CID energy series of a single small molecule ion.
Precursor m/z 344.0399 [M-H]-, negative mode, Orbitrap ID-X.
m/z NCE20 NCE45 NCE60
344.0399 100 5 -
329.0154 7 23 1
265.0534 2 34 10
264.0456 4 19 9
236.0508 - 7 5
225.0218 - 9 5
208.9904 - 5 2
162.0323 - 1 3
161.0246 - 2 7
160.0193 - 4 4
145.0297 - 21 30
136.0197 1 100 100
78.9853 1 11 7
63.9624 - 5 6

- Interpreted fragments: 329.0154 C16H8FNO4S-, 265.0534 C16H8FNO2-, 264.0456 C16H7FNO2-, 145.0297 C9H5O2-, 78.9853 CH3O2S-
- Based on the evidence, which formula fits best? C17H12FNO4S
- Resolved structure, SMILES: c1cc(S(C)(=O)=O)c2c(c1Oc1cc(F)cc(C#N)c1)CCC2=O
